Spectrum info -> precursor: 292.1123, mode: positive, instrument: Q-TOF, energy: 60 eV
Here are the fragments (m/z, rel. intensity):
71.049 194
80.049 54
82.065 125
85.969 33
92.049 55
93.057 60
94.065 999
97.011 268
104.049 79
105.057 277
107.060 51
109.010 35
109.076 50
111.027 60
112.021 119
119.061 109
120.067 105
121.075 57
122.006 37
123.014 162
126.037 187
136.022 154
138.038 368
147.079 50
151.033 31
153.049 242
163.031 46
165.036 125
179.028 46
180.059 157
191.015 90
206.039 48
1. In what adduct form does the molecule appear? [M+H]+
2. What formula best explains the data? C14H17N3O2S
3. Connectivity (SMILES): Cn1cccc1-c1csc(NC(=O)CC2CCCO2)n1
